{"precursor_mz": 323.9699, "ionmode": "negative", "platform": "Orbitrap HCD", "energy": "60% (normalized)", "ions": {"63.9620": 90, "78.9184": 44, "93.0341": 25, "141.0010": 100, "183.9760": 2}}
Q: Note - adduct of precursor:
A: [M-H]-
Q: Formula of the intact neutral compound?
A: C13H12BrNO2S
Q: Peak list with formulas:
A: 141.0010 C6H5O2S-, 78.9184 Br-, 63.9620 O2S-
Q: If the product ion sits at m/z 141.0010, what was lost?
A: C7H6BrN
Q: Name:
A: N-(4-bromo-2-methylphenyl)benzenesulfonamide
Q: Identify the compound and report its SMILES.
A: Cc1cc(Br)ccc1NS(=O)(=O)c1ccccc1
